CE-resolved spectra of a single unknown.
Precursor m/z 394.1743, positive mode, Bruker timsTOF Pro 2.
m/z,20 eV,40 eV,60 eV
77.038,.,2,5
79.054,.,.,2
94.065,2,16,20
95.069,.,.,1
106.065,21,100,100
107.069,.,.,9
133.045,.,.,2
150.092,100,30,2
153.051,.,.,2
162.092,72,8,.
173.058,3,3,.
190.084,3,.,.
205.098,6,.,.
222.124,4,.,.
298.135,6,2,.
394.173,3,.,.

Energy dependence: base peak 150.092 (C9H12NO+) at low CE -> 106.065 (C7H8N+) at high CE.
- Fragmented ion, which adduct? [M+H]+
- Peak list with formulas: 162.092 C10H12NO+; 150.092 C9H12NO+; 106.065 C7H8N+; 94.065 C6H8N+
- Determine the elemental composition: C20H22F3N3O2
- Elucidated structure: c1cc(C(F)(F)F)ccc1C(C)NC(=O)NCc1ccc(C(=O)NCC)cc1
